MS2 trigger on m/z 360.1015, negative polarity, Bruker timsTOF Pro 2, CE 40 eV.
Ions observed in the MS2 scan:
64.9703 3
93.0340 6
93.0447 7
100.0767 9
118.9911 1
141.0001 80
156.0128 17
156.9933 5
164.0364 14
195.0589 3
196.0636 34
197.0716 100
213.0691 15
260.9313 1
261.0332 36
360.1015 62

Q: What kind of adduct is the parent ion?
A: [M-H]-
Q: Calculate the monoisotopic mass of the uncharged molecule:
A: 361.1096
Q: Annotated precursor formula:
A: C17H18N3O4S-
Q: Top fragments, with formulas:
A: 261.0332 C12H9N2O3S-, 213.0691 C9H13N2O2S-, 197.0716 C12H9N2O-, 156.0128 C6H6NO2S-, 141.0001 C6H5O2S-
Q: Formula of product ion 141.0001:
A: C6H5O2S-
Q: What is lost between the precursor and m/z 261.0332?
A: C5H9NO
Q: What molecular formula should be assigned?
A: C17H19N3O4S
Q: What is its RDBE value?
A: 10
Q: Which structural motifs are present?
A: amide; alcohol; sulfonamide; benzene ring; pyridine; piperidine
Q: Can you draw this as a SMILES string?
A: O=C(Nc1ccccn1)c1cccc(S(=O)(=O)N2CCCC(O)C2)c1
Q: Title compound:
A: 3-[(3-hydroxypiperidin-1-yl)sulfonyl]-N-(pyridin-2-yl)benzamide
